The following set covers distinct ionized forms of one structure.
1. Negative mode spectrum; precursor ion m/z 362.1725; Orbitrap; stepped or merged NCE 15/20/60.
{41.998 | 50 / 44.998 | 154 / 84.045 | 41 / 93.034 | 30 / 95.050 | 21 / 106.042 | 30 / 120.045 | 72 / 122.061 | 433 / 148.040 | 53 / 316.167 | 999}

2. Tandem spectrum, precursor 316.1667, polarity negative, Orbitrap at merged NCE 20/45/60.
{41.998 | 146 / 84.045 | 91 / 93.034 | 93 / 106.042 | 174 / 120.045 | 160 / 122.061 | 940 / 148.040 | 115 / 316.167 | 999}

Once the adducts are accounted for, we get 317.1743 from 362.1725 as [M+HCOO]-, 317.1740 from 316.1667 as [M-H]-.
FORMULA: C17H23N3O3
FRAGMENTS: from the [M+HCOO]- precursor, 316.167 C17H22N3O3-; 148.040 C8H6NO2-; 122.061 C7H8NO-; 120.045 C7H6NO-; 41.998 CNO-
SMILES: O=C(NCc1cccc(O)c1)NC1CCN(C(=O)C2CC2)CC1
